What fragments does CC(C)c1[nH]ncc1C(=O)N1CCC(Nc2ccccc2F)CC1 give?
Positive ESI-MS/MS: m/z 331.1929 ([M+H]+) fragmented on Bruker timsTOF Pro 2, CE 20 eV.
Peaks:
+++ (>30%): 137.071,195.129
++ (5-30%): 220.144,331.191
+ (<5%): 84.081,119.062
